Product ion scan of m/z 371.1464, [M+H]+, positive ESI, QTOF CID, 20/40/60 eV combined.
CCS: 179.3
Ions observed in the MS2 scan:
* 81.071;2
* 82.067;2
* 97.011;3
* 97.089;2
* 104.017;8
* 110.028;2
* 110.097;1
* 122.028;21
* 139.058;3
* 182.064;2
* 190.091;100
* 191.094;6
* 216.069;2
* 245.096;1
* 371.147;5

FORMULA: C17H26N2O3S2
SMILES: CC(C)(CNC(=O)N1CCC2(CCC2)S(=O)(=O)CC1)c1cccs1
